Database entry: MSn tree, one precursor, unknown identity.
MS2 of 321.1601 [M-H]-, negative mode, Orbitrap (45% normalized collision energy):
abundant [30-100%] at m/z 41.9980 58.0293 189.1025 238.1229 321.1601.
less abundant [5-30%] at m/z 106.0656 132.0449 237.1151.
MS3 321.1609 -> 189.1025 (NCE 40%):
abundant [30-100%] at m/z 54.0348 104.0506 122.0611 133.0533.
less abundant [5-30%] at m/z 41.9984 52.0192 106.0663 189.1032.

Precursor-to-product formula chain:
C20H21N2O2- -(C9H8O)-> C11H13N2O-
Neutral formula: C20H22N2O2. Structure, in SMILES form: O=C(CCc1ccccc1)Nc1ccc(CC(=O)NC2CC2)cc1.
